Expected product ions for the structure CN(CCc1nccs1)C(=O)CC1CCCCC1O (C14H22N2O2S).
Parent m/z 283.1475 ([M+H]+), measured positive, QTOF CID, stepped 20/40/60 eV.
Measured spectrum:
**over 30%** 100.022 [C4H6NS+] 143.064 [C6H11N2S+] 112.022 [C5H6NS+] 154.123 [C9H16NO+] 265.137 [C14H21N2OS+] 81.070 [C6H9+]
**5 to 30%** 95.086 [C7H11+] 79.055 [C6H7+] 172.134 [C9H18NO2+] 123.081 [C8H11O+] 97.102 [C7H13+] 67.054 [C5H7+]
**up to 5%** 77.039 [C6H5+] 141.092 [C8H13O2+] 283.146 [C14H23N2O2S+] 105.070 [C8H9+]
Ion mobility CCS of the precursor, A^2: 162.8
